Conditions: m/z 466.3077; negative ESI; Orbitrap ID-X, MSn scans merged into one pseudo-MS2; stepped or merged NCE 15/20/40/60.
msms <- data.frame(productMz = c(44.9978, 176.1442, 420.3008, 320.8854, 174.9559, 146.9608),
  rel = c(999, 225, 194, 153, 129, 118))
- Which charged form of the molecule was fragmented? [M+HCOO]-
- Calc. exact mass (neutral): 421.3093
- Molecular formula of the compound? C27H39N3O
- Major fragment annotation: 420.3008 C27H38N3O-; 176.1442 C12H18N-
- What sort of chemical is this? Benzene and substituted derivatives / N-phenylureas
- Molecular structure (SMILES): CC(C)c1cccc(C(C)C)c1NC(=O)NCC1(c2ccc(N(C)C)cc2)CCCC1
- Identified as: Nevanimibe
